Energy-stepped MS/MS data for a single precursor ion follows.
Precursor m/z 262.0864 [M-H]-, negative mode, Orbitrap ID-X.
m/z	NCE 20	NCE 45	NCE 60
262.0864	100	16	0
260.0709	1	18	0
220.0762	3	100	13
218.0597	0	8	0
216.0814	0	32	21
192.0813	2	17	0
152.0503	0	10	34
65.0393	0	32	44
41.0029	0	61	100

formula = C17H13NO2
smiles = Oc1cc(O)cc(C=Cc2ccnc3ccccc23)c1
name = RV01
